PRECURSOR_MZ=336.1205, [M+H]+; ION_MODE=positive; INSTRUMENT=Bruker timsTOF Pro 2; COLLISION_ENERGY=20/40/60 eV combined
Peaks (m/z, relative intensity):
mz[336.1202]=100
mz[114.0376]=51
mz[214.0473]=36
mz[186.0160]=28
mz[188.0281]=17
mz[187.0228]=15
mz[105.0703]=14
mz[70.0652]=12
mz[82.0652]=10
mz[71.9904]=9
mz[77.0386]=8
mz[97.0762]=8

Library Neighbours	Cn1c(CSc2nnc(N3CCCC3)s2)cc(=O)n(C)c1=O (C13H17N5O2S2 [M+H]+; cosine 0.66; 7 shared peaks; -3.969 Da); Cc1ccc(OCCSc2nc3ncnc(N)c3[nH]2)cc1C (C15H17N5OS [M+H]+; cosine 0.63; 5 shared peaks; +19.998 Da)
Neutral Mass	335.1126
Formula	C16H21N3OS2
Diagnostic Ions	77.0386 = phenyl, 70.0652 = pyrrolinium (proline/pyrrolidine immonium)
Smiles	Cc1ccc(C)c(OCCSc2nnc(N3CCCC3)s2)c1
